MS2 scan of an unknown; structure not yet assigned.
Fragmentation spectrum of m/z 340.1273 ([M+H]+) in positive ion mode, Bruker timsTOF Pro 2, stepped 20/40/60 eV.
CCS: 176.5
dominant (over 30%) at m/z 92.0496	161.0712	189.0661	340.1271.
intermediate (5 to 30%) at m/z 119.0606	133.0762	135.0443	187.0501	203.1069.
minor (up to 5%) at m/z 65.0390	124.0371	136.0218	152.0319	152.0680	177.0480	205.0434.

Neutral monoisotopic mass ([M+H]+): 340.1273 - 1.0073 = 339.1200 Da
Of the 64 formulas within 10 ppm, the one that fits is C16H16F3N3O2 (+1.7 ppm, RDBE 9).
Peak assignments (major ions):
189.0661 C10H9N2O2+, loss of C6H8F3N
187.0501 C10H7N2O2+, loss of C6H10F3N
161.0712 C9H9N2O+, loss of C7H8F3NO
133.0762 C8H9N2+, loss of C8H8F3NO2
119.0606 C7H7N2+, loss of C9H10F3NO2
92.0496 C6H6N+, loss of C10H11F3N2O2
65.0390 C5H5+, loss of C11H12F3N3O2
Substructures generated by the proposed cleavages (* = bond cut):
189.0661 *C(=O)c1cnc2ccc(C)cn2c1=O
187.0501 *C(=O)c1cnc2ccc(C)cn2c1=O
161.0712 *c1cnc2ccc(C)cn2c1=O
The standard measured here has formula C16H16F3N3O2 and structure Cc1ccc2ncc(C(=O)N(CC(F)(F)F)C3CCC3)c(=O)n2c1.
